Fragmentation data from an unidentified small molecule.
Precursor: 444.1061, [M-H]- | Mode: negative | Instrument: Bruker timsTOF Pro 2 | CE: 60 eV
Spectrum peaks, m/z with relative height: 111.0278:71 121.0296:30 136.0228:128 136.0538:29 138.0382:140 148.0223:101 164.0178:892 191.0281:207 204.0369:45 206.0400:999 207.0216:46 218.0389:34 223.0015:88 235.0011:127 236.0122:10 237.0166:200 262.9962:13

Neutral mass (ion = [M-H]-): 444.1061 + 1.0073 = 445.1134 Da.
Mass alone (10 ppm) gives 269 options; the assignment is C21H23N3O4S2, error +0.8 ppm, RDBE 12.
Annotated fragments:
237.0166 C10H9N2OS2-, loss of C11H13NO3
235.0011 C10H7N2OS2-, loss of C11H15NO3
223.0015 C9H7N2OS2-, loss of C12H15NO3
191.0281 C9H7N2OS-, loss of C12H15NO3S
The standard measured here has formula C21H23N3O4S2 and structure COc1ccc(CCNC(=O)CSc2nc3sc4c(c3c(=O)[nH]2)CCC4)cc1OC.
